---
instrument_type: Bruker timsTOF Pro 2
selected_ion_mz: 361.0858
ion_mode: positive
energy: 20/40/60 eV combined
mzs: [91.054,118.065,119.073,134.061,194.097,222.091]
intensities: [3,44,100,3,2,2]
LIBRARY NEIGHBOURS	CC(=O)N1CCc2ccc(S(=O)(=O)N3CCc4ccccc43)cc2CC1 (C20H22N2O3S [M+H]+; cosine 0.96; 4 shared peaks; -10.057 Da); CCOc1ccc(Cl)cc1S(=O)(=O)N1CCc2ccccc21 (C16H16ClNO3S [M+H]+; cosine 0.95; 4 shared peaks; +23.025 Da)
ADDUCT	[M+H]+
FORMULA	C17H16N2O5S
FRAGMENTS	119.073 C8H9N+; 118.065 C8H8N+
SMILES	NC(=O)COC(=O)c1cccc(S(=O)(=O)N2CCc3ccccc32)c1
